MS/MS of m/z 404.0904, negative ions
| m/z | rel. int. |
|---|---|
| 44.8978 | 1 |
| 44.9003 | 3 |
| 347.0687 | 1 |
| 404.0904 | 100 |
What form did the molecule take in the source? [M-H]-
Formula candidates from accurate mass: C18H16FN3O7 (+1.1 ppm), C11H13F6N7O3 (-1.8 ppm), C20H16N5O3P (-3.5 ppm), C21H16ClN5O2 (-3.9 ppm); 92 CHNOPSFCl formulas within 5 ppm
Anyone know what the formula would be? C21H16ClN5O2
Structure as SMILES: CNC(=O)c1cc(C(=O)c2ccc3nc(Nc4ccc(Cl)cc4)[nH]c3c2)ccn1
Name: 4-{2-[(4-CHLOROPHENYL)AMINO]-1H-1,3-BENZODIAZOLE-5-CARBONYL}-N-METHYLPYRIDINE-2-CARBOXAMIDE
Instrument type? Orbitrap ID-X
CE: 20% (normalized)
